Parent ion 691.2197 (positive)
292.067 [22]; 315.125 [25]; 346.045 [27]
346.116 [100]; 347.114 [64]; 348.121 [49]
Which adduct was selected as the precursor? [2M+H]+. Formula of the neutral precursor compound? C15H20FNO5S. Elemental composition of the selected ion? C30H41F2N2O10S2+. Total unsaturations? 6. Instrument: Bruker timsTOF Pro 2. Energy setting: stepped 20/40/60 eV. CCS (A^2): 232.9.
